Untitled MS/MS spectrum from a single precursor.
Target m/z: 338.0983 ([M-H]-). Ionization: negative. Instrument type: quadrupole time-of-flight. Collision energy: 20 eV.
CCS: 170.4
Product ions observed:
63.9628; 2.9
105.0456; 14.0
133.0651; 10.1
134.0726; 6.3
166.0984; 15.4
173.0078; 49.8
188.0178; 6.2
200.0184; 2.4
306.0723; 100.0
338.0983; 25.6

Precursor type [M-H]-; M(neutral) = 338.0983 + 1.0073 = 339.1056 Da.
Candidate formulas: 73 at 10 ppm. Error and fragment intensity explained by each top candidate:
C16H22NO3PS -0.7 ppm, 100%
C15H18FN3O3S +0.8 ppm, 100%
C18H17N3O2S +4.2 ppm, 100%
Both C15H18FN3O3S and C18H17N3O2S account for the product ions equally. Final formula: C15H18FN3O3S (+0.8 ppm, RDBE 8).
Fragments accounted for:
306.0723 C14H13FN3O2S-, loss of methanol (CH4O)
188.0178 C10H6NOS-, loss of C5H11FN2O2
173.0078 C7H6FO2S-, loss of C8H11N3O
166.0984 C8H12N3O-, loss of C7H5FO2S
134.0726 C7H8N3-, loss of C8H9FO3S
105.0456 C6H5N2-, loss of C9H12FNO3S
Output: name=2-[(2S,4R)-1-[(4-fluorophenyl)methanesulfonyl]-4-methoxypyrrolidin-2-yl]-1H-imidazole; formula=C15H18FN3O3S; smiles=COC1CC(c2ncc[nH]2)N(S(=O)(=O)Cc2ccc(F)cc2)C1
